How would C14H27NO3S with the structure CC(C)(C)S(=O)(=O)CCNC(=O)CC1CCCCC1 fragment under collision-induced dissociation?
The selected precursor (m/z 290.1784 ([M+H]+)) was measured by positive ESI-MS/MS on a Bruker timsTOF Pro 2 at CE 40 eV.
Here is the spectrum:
92.017 38 C2H6NOS+
97.102 69 C7H13+
110.028 100 C2H8NO2S+
125.097 18 C8H13O+
166.090 3 C6H16NO2S+
Collision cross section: 170.6
